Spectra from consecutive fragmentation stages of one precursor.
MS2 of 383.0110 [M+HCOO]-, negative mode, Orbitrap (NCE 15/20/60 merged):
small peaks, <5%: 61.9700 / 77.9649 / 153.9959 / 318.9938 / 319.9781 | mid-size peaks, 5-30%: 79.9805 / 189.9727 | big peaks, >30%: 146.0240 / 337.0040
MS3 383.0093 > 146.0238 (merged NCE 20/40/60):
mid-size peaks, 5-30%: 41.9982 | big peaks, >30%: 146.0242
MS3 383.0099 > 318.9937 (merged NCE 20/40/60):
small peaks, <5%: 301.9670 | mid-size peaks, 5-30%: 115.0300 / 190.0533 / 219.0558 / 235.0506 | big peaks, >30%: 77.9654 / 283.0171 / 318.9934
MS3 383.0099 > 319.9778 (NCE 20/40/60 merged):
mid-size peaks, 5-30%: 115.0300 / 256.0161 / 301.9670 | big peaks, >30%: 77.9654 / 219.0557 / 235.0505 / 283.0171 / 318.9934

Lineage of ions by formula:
C15H12ClN2O6S- -(C7H8ClNO4S)-> C8H4NO2-
C15H12ClN2O6S- -(CH4O3)-> C14H8ClN2O3S-
C15H12ClN2O6S- -(CH5NO2)-> C14H7ClNO4S-
Which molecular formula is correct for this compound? C14H11ClN2O4S. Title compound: chlorthalidone. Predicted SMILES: NS(=O)(=O)c1cc(C2(O)NC(=O)c3ccccc32)ccc1Cl.
